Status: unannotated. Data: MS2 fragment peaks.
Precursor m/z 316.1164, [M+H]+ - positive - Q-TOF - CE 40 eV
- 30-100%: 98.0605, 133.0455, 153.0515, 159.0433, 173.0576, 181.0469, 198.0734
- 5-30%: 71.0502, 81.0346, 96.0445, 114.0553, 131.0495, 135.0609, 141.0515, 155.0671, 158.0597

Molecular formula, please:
C15H16F3NO3
Proposed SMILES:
O=C(CCc1cccc(C(F)(F)F)c1)NC1CC(C(=O)O)C1
